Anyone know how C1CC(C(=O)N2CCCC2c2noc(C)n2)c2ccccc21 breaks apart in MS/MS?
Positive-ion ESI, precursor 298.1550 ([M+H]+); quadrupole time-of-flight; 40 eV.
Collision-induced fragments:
# intense (above 30% of base peak)
117.0702
# moderate (5-30%)
70.0650, 115.0543, 91.0544
# faint (below 5%)
154.0979
Ion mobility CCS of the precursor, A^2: 167.5
